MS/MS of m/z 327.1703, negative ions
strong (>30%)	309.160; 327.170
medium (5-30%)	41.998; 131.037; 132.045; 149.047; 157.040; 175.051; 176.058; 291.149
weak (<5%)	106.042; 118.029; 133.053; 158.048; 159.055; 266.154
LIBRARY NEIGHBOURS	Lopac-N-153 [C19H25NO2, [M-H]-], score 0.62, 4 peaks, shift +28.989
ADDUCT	[M-H]-
FORMULA	C19H24N2O3
NAME	labetalol
SMILES	CC(CCc1ccccc1)NCC(O)c1ccc(O)c(C(N)=O)c1
INSTRUMENT	Orbitrap ID-X
COLLISION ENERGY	merged NCE 20/30/60
